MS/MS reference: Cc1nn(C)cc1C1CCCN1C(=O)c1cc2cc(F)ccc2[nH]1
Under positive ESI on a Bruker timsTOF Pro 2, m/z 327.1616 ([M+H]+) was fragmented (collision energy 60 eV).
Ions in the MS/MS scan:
|m/z|интенсивность|отнесение|
|:---|:---|:---|
|70.0655|16|C4H8N+|
|80.0497|3|C5H6N+|
|93.0579|7||
|94.0654|5|C6H8N+|
|97.0764|30|C5H9N2+|
|106.0652|2|C7H8N+|
|107.0295|100||
|108.0807|4|C7H10N+|
|109.0761|8|C6H9N2+|
|119.0613|4||
|121.0768|4||
|132.0682|2|C8H8N2+|
|133.0764|6|C8H9N2+|
|134.0405|80|C8H5FN+|
|135.0920|4|C8H11N2+|
|137.1079|3|C8H13N2+|
|149.1076|6|C9H13N2+|
|162.0354|71|C9H5FNO+|
|166.1341|2|C9H16N3+|
